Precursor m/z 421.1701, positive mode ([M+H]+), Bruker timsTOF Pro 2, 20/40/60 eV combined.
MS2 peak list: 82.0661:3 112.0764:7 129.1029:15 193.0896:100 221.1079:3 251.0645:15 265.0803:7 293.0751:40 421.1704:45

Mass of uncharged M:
420.1620
Which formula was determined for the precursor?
C23H25N4O2S+
Which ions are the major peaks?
293.0751 C17H13N2OS+, 251.0645 C15H11N2S+, 129.1029 C6H13N2O+
m/z 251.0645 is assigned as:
C15H11N2S+
To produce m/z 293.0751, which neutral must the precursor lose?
C6H12N2O
Molecular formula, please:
C23H24N4O2S
DBE:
14
What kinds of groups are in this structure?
amide; thioether; benzene ring; piperidine; imidazole
Top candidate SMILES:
NC(=O)C1CCN(C(=O)CSc2nc(-c3ccccc3)c(-c3ccccc3)[nH]2)CC1
